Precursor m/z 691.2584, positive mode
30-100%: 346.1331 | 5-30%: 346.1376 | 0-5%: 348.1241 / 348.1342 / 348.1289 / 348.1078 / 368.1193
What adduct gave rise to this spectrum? [2M+H]+
Give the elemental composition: C16H19N5O2S
Assigned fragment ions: 346.1331 C16H20N5O2S+
MS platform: Bruker timsTOF Pro 2
Energy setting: 20 eV
CCS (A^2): 255.5
